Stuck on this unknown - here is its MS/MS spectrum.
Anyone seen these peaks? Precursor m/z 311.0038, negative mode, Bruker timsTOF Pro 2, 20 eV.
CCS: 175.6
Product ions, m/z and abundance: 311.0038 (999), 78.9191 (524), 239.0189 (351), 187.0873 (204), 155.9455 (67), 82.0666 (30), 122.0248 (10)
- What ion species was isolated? [M-H]-
- Fragment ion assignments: 239.0189 C10H12BrN2-, 187.0873 C11H11N2O-, 78.9191 Br-
- Fragment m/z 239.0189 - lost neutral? C2O3
- Determine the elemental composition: C12H13BrN2O3
- How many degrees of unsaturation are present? 7
- Identify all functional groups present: carboxylic acid; amide; pyridine; piperidine; aryl bromide
- Any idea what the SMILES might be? C1CCC(C(=O)O)N(C(=O)c2ccc(Br)cn2)C1
